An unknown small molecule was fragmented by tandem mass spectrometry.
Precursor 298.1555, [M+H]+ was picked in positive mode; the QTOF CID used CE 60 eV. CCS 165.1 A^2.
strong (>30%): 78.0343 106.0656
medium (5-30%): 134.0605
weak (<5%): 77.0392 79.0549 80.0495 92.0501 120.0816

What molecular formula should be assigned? C17H19N3O2. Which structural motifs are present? amide, pyridine. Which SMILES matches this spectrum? O=C(CCc1ccccn1)NC1CCOC1c1cccnc1. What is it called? 3-(pyridin-2-yl)-N-[(2R,3S)-2-(pyridin-3-yl)oxolan-3-yl]propanamide.
